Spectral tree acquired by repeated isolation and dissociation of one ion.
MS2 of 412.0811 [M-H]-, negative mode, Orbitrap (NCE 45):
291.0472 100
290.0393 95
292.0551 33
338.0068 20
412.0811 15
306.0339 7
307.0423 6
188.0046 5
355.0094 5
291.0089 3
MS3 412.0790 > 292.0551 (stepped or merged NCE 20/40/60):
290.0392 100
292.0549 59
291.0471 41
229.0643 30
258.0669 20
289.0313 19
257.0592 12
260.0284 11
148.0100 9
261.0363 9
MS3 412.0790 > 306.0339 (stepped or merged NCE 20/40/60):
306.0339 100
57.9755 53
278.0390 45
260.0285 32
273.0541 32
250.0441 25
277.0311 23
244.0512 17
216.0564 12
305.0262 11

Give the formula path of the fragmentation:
C20H18N3O3S2- -(C4H8O2S)-> C16H10N3OS-
1. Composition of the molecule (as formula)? C20H19N3O3S2
2. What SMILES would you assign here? CC(C)(C)S(=O)(=O)c1cc2c(Nc3ccc4scnc4c3)ccnc2cc1O
